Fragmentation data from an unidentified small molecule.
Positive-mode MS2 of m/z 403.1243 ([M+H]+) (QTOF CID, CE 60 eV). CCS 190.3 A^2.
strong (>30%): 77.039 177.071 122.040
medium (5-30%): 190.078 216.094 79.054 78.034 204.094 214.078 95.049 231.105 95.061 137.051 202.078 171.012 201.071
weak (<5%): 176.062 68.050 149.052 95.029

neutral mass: 402.1162
precursor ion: C19H20FN4O3S+
fragments: 216.094 C12H11FN3+, 214.078 C12H9FN3+, 204.094 C11H11FN3+, 202.078 C11H9FN3+, 190.078 C10H9FN3+, 95.049 C6H7O+, 79.054 C6H7+, 77.039 C6H5+
formula: C19H19FN4O3S
groups: methoxy; sulfonamide; benzene ring; aryl fluoride
smiles: COc1ccccc1S(=O)(=O)NC1CCc2nnc(-c3ccc(F)cc3)n2C1
